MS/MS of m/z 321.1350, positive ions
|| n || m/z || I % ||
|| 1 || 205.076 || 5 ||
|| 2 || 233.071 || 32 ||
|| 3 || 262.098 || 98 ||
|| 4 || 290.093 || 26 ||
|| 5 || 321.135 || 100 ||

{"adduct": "[M+H]+", "candidate_formulas": "C18H16N4O2 (+1.2 ppm), C12H23F3O4S (+2.5 ppm), C14H25Cl2F3 (-2.6 ppm), C9H22ClFN4O5 (+4.5 ppm), C8H23ClFN6O2P (-4.8 ppm); 25 CHNOPSFCl formulas within 5 ppm", "formula": "C18H16N4O2", "fragments": "290.093 C17H12N3O2+, 262.098 C16H12N3O+, 233.071 C15H9N2O+", "neutral_losses": "CH5N (methylamine) to 290.093", "rdbe": "13", "smiles": "CNC(=O)CNC(=O)c1cc(-c2ccccn2)nc2ccccc12", "instrument": "Orbitrap ID-X", "collision_energy": "20% (normalized)"}
